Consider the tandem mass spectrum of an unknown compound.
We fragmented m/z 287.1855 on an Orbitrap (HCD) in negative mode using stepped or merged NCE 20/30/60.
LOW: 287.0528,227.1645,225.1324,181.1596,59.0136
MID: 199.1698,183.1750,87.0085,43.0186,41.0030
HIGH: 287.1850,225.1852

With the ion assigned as [M-H]-, the free molecule has mass 287.1855 + 1.0073 = 288.1928.
4 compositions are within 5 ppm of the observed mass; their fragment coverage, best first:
C15H28O5 -3.1 ppm, 100%
C16H29FOS +1.6 ppm, 23%
C9H21FN10 -2.4 ppm, 0%
C11H24F4N4 -3.2 ppm, 0%
Since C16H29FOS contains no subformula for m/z 225.1852, and C15H28O5 yields C14H25O2-, the latter is preferred.
Given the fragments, C15H28O5 is the most plausible formula (-3.1 ppm; RDBE 2).
With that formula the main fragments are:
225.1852 C14H25O2-, loss of CH2O3
199.1698 C12H23O2-, loss of C3H4O3
183.1750 C12H23O-, loss of C3H4O4
87.0085 C3H3O3-, loss of C12H24O2
43.0186 C2H3O-, loss of C13H24O4
41.0030 C2HO-, loss of C13H26O4
For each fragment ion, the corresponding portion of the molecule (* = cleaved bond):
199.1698 *C(CCCCCCCCCC)C(=O)O
87.0085 *C(O)CC(=O)O
Result: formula C15H28O5, SMILES O=C(O)C(CCCCCCCCCC)C(O)CC(=O)O
What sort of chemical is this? Fatty acids and conjugates
